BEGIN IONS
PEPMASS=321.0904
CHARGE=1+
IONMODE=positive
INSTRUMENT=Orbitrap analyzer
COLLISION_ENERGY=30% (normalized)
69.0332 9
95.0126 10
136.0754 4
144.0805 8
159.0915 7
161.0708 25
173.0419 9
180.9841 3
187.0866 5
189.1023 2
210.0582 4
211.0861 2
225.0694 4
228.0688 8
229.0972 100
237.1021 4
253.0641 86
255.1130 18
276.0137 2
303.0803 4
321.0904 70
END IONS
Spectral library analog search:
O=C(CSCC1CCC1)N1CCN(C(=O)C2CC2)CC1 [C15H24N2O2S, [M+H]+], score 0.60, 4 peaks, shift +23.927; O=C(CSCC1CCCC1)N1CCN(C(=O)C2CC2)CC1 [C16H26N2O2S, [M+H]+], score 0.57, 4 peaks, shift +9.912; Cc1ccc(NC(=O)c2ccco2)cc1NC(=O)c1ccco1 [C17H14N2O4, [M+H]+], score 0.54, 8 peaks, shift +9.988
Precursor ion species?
[M+H]+
Monoisotopic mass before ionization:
320.0831
Identify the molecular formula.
C15H16N2O4S
Annotated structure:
Cc1ccc(N2CCCS2(=O)=O)cc1NC(=O)c1ccco1
